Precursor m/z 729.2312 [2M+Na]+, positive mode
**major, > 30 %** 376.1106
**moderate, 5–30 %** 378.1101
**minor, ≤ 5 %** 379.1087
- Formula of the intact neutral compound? C16H20FN3O3S
- Instrument: Bruker timsTOF Pro 2
- CE: 20 eV
- CCS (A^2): 258.9
